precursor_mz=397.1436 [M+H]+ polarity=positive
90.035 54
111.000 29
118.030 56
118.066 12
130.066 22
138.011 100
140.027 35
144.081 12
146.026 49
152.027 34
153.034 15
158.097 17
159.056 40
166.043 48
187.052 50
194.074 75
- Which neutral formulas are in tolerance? C24H22F2OS (+1.0 ppm), C12H23ClFN8O2P (+2.3 ppm), C21H21ClN4O2 (+2.6 ppm), C16H23F3N2O4S (+8.2 ppm), C9H18ClF5N10 (+9.8 ppm); 159 CHNOPSFCl formulas within 10 ppm
- Formula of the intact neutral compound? C21H21ClN4O2
- Fragment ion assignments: 194.074 C11H13ClN+; 138.011 C7H5ClN+; 118.030 C7H4NO+
- Elucidated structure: Cc1nnc(-c2cccc(C(=O)NC3CCCN(c4ccccc4Cl)C3)c2)o1
- Instrument: Bruker timsTOF Pro 2
- Energy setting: 60 eV
- CCS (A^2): 201.1
